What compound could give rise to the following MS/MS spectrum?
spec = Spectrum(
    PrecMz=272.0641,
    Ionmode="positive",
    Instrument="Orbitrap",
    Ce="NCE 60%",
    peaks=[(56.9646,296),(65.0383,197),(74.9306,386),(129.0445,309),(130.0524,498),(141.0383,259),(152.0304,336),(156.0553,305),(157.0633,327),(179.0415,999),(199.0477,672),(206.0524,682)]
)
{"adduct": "[M+H]+", "formula": "C11H8F3N3O2", "smiles": "O=C(O)c1cnn2c(C(F)(F)F)cc(C3CC3)nc12"}
